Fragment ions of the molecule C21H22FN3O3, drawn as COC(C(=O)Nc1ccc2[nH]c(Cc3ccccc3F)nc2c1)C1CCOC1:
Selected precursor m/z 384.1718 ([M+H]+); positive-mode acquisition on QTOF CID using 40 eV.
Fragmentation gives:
85.065	2	C5H9O+
109.046	2	C7H6F+
241.102	2
242.110	7	C14H13FN3+
252.094	2	C15H11FN3+
254.110	4	C15H13FN3+
268.090	16	C15H11FN3O+
278.110	3	C17H13FN3+
280.089	2	C16H11FN3O+
298.100	3	C16H13FN3O2+
306.141	2	C19H17FN3+
324.151	100	C19H19FN3O+
352.147	2	C20H19FN3O2+
384.173	15	C21H23FN3O3+
